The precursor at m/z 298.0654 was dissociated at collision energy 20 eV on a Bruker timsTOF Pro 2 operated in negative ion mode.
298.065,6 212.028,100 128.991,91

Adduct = [M-H]-
Formula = C14H15ClFNO3
Rdbe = 7
Name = 3-[1-(5-chloro-2-fluorophenyl)-N-cyclopropylformamido]-2-methylpropanoic acid
Smiles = CC(CN(C(=O)c1cc(Cl)ccc1F)C1CC1)C(=O)O
